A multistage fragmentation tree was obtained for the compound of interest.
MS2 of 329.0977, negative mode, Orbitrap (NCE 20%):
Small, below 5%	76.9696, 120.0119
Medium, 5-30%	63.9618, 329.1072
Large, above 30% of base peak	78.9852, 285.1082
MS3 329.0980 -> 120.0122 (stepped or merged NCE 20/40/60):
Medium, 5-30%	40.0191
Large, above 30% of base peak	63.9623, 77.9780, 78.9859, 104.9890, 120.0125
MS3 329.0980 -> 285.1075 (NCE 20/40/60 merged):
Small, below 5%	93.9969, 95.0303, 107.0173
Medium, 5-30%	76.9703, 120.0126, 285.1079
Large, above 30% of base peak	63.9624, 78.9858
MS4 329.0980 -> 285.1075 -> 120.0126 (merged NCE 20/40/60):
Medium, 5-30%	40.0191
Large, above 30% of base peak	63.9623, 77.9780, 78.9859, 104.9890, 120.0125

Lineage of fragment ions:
C14H18FN2O4S- -(C11H12FNO2)-> C3H6NO2S-
C14H18FN2O4S- -(CO2)-> C13H18FN2O2S- -(C10H12FN)-> C3H6NO2S-
1. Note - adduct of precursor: [M-H]-
2. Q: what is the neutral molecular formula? C14H19FN2O4S
3. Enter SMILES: CS(=O)(=O)N1CCCN(C(C(=O)O)c2ccc(F)cc2)CC1
